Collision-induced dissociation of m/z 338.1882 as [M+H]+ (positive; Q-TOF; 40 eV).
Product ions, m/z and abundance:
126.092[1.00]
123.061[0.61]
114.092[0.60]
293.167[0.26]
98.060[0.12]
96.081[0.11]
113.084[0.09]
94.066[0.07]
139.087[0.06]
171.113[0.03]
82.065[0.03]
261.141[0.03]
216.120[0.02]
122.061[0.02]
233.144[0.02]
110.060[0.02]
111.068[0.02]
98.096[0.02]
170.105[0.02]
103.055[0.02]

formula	C17H24FN3O3
smiles	COCC1(C(N)=O)CCCN1CC(=O)NCc1ccc(C)c(F)c1
name	1-({[(3-fluoro-4-methylphenyl)methyl]carbamoyl}methyl)-2-(methoxymethyl)pyrrolidine-2-carboxamide
